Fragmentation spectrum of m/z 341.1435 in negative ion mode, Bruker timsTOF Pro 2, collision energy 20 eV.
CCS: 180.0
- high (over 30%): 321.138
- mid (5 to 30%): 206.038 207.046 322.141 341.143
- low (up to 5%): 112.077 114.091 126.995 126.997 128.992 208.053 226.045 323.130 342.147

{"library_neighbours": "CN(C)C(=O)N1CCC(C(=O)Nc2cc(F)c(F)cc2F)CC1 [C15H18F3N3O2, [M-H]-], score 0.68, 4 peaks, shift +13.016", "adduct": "[M-H]-", "formula": "C17H24ClFN2O2", "precursor_ion": "C17H23ClFN2O2-", "fragments": "321.138 C17H22ClN2O2-, 206.038 C11H9ClNO-", "groups": "alcohol, urea, benzene ring, piperidine, aryl fluoride, aryl chloride", "smiles": "CC(C)C(NC(=O)N1CCCC(CO)C1)c1ccc(Cl)cc1F"}
